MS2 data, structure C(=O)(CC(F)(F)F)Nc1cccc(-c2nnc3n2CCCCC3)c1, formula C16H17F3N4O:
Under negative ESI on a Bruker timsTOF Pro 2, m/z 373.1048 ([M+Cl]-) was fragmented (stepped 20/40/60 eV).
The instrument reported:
198.0547 = 17
211.0609 = 4 (C11H7N4O-)
223.0991 = 7 (C13H11N4-)
225.1132 = 6 (C13H13N4-)
253.1092 = 70 (C14H13N4O-)
273.1185 = 3
337.1289 = 100 (C16H16F3N4O-)
CCS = 252.3
